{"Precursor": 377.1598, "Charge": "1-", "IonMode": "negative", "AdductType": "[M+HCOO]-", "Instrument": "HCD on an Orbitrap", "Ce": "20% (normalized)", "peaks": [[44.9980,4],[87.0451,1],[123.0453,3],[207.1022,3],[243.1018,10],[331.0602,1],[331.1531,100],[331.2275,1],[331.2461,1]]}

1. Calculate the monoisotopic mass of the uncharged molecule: 332.1624
2. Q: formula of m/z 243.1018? C15H15O3-
3. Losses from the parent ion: CH2O2 (formic acid from the adduct) to 331.1531
4. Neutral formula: C19H24O5
5. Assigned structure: Cc1cc(O)cc(Oc2cc(C)c(CC(O)C(C)(C)O)c(O)c2)c1
